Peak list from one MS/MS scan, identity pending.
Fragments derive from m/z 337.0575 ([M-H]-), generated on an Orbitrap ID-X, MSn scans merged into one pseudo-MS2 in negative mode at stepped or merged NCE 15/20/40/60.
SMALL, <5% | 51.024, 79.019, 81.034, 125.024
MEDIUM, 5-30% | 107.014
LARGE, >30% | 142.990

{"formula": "C13H14ClF3N2O3", "smiles": "CCC(C)NC(=O)NC1(C(F)(F)F)Oc2ccc(Cl)cc2O1"}
